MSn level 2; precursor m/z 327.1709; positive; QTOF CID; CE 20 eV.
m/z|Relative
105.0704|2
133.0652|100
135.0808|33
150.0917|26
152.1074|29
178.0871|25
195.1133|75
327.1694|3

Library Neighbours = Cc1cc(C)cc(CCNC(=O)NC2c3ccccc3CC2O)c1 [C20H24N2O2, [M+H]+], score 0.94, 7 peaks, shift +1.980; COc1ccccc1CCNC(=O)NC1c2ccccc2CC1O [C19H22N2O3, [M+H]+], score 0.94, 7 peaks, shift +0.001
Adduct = [M+H]+
Candidate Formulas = C19H22N2O3 (+1.8 ppm), C9H20F6N6 (-5.3 ppm), C12H27FN4OS2 (+7.9 ppm); 38 CHNOPSFCl formulas within 10 ppm
Formula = C19H22N2O3
Precursor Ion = C19H23N2O3+
Fragments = 195.1133 C10H15N2O2+; 135.0808 C9H11O+; 133.0652 C9H9O+
Name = 3-[(1S,2R)-2-hydroxy-2,3-dihydro-1H-inden-1-yl]-1-[2-(3-methoxyphenyl)ethyl]urea
Smiles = c12ccccc1C(NC(=O)NCCc1cccc(OC)c1)C(O)C2
